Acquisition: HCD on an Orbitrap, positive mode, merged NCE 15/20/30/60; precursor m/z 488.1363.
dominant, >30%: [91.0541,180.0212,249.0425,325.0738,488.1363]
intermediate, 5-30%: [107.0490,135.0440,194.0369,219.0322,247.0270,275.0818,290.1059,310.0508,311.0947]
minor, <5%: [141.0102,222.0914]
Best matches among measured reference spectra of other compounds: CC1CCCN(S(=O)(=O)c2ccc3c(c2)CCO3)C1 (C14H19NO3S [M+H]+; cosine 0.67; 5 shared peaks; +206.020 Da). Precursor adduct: [M+H]+. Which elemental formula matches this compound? C27H22ClN3O4. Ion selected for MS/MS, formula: C27H23ClN3O4+. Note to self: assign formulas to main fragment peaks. 249.0425 C12H10ClN2O2+, 247.0270 C12H8ClN2O2+, 222.0914 C15H12NO+, 219.0322 C11H8ClN2O+, 141.0102 C7H6ClO+, 135.0440 C8H7O2+, 107.0490 C7H7O+, 91.0541 C7H7+. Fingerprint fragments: 91.0541 = benzyl/tropylium. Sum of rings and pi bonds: 18. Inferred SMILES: Cn1nc(C(=O)N(Cc2ccccc2)Cc2ccc(C(=O)O)cc2)c2c1-c1cc(Cl)ccc1OC2. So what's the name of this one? Nidufexor.
